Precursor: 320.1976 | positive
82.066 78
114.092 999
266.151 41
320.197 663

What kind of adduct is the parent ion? [M+H]+
Molecular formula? C17H25N3O3
Molecular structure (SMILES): COC1CC(C(=O)NCc2ccnc(OCC3CC3)c2)N(C)C1
Instrument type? Bruker timsTOF Pro 2
Which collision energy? 20 eV
Collision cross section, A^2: 184.4
